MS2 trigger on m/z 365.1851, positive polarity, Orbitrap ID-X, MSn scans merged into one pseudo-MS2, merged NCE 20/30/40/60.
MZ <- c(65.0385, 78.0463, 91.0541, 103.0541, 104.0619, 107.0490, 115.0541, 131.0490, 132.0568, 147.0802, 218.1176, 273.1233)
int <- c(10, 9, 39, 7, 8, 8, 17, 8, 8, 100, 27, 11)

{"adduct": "[M+H]+", "formula": "C22H24N2O3", "fragments": "273.1233 C15H17N2O3+, 218.1176 C13H16NO2+, 147.0802 C10H11O+, 115.0541 C9H7+, 104.0619 C8H8+, 91.0541 C7H7+, 78.0463 C6H6+, 65.0385 C5H5+", "diagnostic_ions": "107.0490 = hydroxybenzyl; 91.0541 = benzyl/tropylium", "rdbe": "12", "smiles": "c12cc(OC)ccc1CCC2C(=O)N1CCNC(=O)C1c1ccccc1C"}
